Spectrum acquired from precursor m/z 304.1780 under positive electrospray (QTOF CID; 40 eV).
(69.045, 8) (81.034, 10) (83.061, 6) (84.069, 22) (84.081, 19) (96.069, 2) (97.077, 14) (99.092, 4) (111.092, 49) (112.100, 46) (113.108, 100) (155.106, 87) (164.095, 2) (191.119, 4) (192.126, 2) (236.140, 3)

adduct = [M+H]+
candidate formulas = C14H26ClN3O2 (-2.1 ppm), C15H21N5O2 (+4.0 ppm), C10H19F2N9 (-8.0 ppm); 16 CHNOPSFCl formulas within 10 ppm
formula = C15H21N5O2
groups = tertiary amine; urea; piperazine; furan; imidazole
smiles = CCN1CCN(C(=O)NCc2ccoc2)CC1c1ncc[nH]1
name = 4-ethyl-N-[(furan-3-yl)methyl]-3-(1H-imidazol-2-yl)piperazine-1-carboxamide
